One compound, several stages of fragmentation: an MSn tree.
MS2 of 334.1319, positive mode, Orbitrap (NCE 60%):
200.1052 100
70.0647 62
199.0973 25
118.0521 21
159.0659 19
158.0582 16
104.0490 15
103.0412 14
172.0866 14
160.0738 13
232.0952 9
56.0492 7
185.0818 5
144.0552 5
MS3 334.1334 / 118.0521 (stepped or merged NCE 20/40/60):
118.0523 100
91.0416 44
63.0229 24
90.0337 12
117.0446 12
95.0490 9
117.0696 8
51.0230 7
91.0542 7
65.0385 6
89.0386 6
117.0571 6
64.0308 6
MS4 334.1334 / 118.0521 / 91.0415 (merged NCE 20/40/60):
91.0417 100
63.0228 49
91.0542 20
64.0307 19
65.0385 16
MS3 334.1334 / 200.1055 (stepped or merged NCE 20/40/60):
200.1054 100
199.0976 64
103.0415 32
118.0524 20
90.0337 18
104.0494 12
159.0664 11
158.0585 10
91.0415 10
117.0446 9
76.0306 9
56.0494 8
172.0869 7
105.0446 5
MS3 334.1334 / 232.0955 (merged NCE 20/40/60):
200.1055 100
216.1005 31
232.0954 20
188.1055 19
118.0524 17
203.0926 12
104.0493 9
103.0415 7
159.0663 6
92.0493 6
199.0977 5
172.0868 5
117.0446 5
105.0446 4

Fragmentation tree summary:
C15H20N5O2S+, minus C4H8NO2S gives C11H12N4+
Precursor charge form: [M+H]+
Which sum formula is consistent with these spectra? C15H19N5O2S
Compound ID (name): N-(prop-2-en-1-yl)-5-[3-(pyrrolidine-1-sulfonyl)phenyl]-4H-1,2,4-triazol-3-amine
Identify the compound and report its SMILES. C=CCNc1n[nH]c(-c2cccc(S(=O)(=O)N3CCCC3)c2)n1
